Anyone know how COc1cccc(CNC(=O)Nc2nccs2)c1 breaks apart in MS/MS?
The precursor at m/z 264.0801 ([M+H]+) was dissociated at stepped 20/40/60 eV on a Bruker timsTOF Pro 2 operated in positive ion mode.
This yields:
74.006 43
77.039 35 C6H5+
78.046 34 C6H6+
91.054 103 C7H7+
101.017 999 C3H5N2S+
121.065 374 C8H9O+
126.996 29 C4H3N2OS+
